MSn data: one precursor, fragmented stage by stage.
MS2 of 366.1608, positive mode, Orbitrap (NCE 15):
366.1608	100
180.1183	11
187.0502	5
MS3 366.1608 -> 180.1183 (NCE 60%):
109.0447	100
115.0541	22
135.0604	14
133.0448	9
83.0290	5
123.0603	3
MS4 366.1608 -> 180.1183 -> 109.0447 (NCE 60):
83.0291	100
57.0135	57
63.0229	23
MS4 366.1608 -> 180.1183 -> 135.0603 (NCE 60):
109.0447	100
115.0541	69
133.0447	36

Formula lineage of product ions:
C21H21FN3O2+ -(C10H6N2O2)-> C11H15FN+ -(C4H9N)-> C7H6F+
C21H21FN3O2+ -(C10H6N2O2)-> C11H15FN+ -(C2H7N)-> C9H8F+
ADDUCT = [M+H]+
FORMULA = C21H20FN3O2
SMILES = O=C(Cc1n[nH]c(=O)c2ccccc12)N1CCCC1Cc1ccc(F)cc1
